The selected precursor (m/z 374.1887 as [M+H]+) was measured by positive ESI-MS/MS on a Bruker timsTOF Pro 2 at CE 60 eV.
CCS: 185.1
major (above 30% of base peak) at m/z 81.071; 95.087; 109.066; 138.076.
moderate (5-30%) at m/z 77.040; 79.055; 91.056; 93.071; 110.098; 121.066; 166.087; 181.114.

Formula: C20H24FN3O3
Smiles: O=C(CN1C(=O)CC2(CCCC2)C1=O)N1CCN(c2ccccc2F)CC1
